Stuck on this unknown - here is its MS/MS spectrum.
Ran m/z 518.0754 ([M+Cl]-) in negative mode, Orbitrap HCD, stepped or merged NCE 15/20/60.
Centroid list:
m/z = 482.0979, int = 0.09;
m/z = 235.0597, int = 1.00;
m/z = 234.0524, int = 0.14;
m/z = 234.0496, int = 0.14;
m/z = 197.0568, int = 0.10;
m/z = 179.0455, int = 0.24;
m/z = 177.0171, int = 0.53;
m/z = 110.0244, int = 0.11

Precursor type [M+Cl]-; M(neutral) = 518.0754 - 34.9694 = 483.1060 Da.
formula_candidates=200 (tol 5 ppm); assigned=C24H19F2N3O4S; error=-0.9 ppm; rdbe=16
Proposed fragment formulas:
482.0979 C24H18F2N3O4S-, loss of hydrogen chloride (ClH)
197.0568 C8H9N2O4-, loss of C16H10ClF2NS
110.0244 C5H4NO2-, loss of C19H15ClF2N2O2S
Answer: Baloxavir; C24H19F2N3O4S; O=C1c2c(O)c(=O)ccn2N(C2c3ccccc3SCc3c2ccc(F)c3F)C2COCCN12
